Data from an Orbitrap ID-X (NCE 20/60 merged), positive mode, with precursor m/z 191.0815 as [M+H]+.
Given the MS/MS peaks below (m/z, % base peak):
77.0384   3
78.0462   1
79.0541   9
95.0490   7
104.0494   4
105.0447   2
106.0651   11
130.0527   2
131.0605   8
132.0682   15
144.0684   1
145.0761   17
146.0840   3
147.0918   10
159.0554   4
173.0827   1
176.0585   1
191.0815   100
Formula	C10H10N2O2
Smiles	Cc1nc2ccc(C(=O)O)cc2n1C
